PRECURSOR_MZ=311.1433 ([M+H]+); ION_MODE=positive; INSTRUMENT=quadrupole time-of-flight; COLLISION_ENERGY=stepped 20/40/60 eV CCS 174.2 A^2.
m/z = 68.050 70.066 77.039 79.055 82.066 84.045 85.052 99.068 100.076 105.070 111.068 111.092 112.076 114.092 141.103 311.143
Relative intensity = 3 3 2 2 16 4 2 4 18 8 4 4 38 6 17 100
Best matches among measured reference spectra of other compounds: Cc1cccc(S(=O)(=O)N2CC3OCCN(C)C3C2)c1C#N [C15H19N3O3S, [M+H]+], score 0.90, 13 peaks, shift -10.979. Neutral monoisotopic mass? 310.1351. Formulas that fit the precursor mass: C12H23FN2O4S (-0.8 ppm), C12H20F6O2 (-2.3 ppm), C15H22N2O3S (+2.9 ppm), C18H18F4 (+5.0 ppm); 35 CHNOPSFCl formulas within 10 ppm. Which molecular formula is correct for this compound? C15H22N2O3S. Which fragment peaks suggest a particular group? 100.076 = methylene-morpholinium, 70.066 = pyrrolinium (proline/pyrrolidine immonium). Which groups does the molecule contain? tertiary amine, sulfonamide, benzene ring, morpholine, pyrrolidine. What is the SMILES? CCc1ccccc1S(=O)(=O)N1CC2OCCN(C)C2C1. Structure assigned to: rac-(4aR,7aS)-6-(2-ethylbenzenesulfonyl)-4-methyl-octahydropyrrolo[3,4-b][1,4]oxazine.
